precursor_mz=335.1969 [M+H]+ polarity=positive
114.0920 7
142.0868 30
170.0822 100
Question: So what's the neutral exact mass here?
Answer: 334.1893
Question: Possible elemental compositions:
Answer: C11H26N8O2S (-1.0 ppm), C18H26N2O4 (+1.1 ppm), C16H28F2N2OS (+1.7 ppm), C18H27ClN4 (-8.4 ppm); 28 CHNOPSFCl formulas within 10 ppm
Question: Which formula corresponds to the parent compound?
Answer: C18H26N2O4
Question: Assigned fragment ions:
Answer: 170.0822 C8H12NO3+; 142.0868 C7H12NO2+; 114.0920 C6H12NO+
Question: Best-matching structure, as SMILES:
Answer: CCOc1cccc(CCNC(=O)CN2CCCCC(O)C2=O)c1
Question: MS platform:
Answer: Bruker timsTOF Pro 2
Question: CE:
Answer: 20 eV
Question: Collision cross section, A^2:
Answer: 173.6
